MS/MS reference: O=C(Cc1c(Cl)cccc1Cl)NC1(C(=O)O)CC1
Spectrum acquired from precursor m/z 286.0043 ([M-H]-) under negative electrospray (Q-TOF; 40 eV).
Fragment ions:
# strong, above 30% of base peak
100.0398 [C4H6NO2-]
# medium, 5-30%
184.9581 [C8H3Cl2O-] 166.0063 [C8H5ClNO-]
